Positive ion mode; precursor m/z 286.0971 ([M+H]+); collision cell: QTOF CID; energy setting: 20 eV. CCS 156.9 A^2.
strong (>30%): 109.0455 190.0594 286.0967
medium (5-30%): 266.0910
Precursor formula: C13H12F4N3+. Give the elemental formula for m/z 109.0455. C7H6F+. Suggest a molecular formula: C13H11F4N3. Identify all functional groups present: aniline nitrogen; benzene ring; pyrimidine; trifluoromethyl; aryl fluoride. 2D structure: Cc1cc(C(F)(F)F)nc(NCc2ccc(F)cc2)n1.
